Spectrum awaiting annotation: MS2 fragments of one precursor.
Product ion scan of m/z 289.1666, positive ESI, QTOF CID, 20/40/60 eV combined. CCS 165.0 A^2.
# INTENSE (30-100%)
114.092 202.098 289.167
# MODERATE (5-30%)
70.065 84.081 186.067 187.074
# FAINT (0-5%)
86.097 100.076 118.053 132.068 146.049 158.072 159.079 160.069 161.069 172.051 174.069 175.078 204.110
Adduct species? [M+H]+. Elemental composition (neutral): C15H20N4O2. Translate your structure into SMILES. O1CCN(CCNc2ncnc3cccc(OC)c23)CC1.
